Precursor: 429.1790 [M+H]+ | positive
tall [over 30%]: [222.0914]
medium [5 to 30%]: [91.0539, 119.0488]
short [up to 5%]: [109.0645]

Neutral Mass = 428.1736
Candidate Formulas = C18H25FN4O7 (+2.3 ppm), C18H34ClFN2O2S2 (-4.0 ppm), C26H24N2O4 (-4.4 ppm); 82 CHNOPSFCl formulas within 5 ppm
Formula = C26H24N2O4
Fragments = 222.0914 C15H12NO+; 119.0488 C8H7O+; 91.0539 C7H7+
Class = Carboxylic acids and derivatives
Smiles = COC(=O)C(Cc1ccccc1)NC(=O)C(c1ccccc1)N1Cc2ccccc2C1=O
Instrument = Orbitrap ID-X
Collision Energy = NCE 60%
